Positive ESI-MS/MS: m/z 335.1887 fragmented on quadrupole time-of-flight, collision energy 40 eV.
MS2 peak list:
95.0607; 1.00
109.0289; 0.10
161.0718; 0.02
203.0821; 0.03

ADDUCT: [M+H]+
FORMULA: C17H23FN4O2
FRAGMENTS: 109.0289 C6H5O2+; 95.0607 C5H7N2+
GROUPS: amide, tertiary amine, pyrrolidine, furan, pyrazole
SMILES: Cc1occc1C(=O)N(C)CC1CC(F)CN1Cc1ccnn1C
